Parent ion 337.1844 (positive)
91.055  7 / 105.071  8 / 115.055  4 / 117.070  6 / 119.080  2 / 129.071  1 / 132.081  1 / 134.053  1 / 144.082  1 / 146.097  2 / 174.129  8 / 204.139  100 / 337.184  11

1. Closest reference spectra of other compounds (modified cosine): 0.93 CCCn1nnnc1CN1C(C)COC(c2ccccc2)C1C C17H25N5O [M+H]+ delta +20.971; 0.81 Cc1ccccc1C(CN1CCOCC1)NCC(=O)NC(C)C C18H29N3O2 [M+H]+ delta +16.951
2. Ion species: [M+H]+
3. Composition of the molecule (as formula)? C17H22F2N4O
4. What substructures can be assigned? tertiary amine, benzene ring, morpholine
5. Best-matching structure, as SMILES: CC1COC(c2ccccc2)C(C)N1Cc1ncnn1CC(F)F
6. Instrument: Bruker timsTOF Pro 2
7. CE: stepped 20/40/60 eV
8. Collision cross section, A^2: 176.5
